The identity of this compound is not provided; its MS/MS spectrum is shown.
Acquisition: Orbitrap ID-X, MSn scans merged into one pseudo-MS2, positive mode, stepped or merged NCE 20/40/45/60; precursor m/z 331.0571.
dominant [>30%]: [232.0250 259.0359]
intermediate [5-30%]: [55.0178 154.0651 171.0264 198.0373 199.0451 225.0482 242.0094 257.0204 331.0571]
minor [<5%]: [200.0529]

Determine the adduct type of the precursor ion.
[M+H]+
Determine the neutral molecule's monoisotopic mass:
330.0497
Formula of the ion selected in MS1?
C16H15N2O2S2+
Assign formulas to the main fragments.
259.0359 C13H11N2S2+, 257.0204 C13H9N2S2+, 242.0094 C13H8NS2+, 225.0482 C13H9N2S+, 55.0178 C3H3O+
m/z 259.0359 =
C13H11N2S2+
Precursor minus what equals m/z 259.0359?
C3H4O2
Anyone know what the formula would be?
C16H14N2O2S2
Unsaturation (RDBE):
11
Which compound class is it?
Thienopyrimidines
What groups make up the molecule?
carboxylic acid; thioether; benzene ring; thiophene; pyrimidine
Identify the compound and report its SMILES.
Cc1ccc(-c2csc3ncnc(SCCC(=O)O)c23)cc1
Which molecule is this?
TTP 22
